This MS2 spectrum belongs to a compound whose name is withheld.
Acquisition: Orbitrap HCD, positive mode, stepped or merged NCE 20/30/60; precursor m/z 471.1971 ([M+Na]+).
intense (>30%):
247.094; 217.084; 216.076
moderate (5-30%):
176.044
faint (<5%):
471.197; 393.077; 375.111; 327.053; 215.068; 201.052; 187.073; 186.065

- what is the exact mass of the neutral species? 448.2097
- Elemental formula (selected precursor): C24H32NaO8+
- Formula: C24H32O8
- Can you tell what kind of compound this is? Organic oxygen compounds > Organooxygen compounds
- NP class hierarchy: Shikimates and Phenylpropanoids; Lignans
- In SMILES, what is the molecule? C=CCC12C=C(OC)C(=O)C(OC)(OC)C1C1C(C=CC)=CC2(OC)C(=O)C1(OC)OC
- Identified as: Isoasatone A
- Typical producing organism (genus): Asarum
